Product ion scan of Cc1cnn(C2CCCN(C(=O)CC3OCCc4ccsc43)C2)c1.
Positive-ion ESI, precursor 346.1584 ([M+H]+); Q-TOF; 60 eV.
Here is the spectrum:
192.1132 0.029; 139.0218 0.289; 137.0230 0.036; 135.0267 0.598; 134.0186 0.056; 133.0105 0.028
125.0425 0.163; 123.0264 0.277; 122.0187 0.101; 121.0112 0.042; 113.0234 0.053; 111.0265 1.000
97.0109 0.251; 95.0602 0.056; 91.0543 0.672; 84.0809 0.298; 83.0603 0.049; 79.0542 0.055
77.0386 0.125; 67.0544 0.058
